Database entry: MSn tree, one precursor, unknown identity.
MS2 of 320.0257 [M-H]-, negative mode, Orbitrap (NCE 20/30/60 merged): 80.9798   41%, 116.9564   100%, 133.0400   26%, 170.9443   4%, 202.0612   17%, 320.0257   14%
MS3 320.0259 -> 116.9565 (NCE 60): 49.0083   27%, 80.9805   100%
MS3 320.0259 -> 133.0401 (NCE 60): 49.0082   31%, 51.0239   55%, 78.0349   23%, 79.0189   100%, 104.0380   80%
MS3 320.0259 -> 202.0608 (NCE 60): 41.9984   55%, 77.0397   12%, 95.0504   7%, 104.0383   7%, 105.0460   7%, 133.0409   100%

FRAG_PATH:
C14H11ClN3O2S- -(C10H9N3O2)-> C4H2ClS-
C14H11ClN3O2S- -(C7H6ClNOS)-> C7H5N2O-
C14H11ClN3O2S- -(C4H3ClS)-> C10H8N3O2-
1. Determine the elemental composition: C14H12ClN3O2S
2. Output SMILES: O=C(NCCn1cc(-c2ccoc2)cn1)c1ccc(Cl)s1
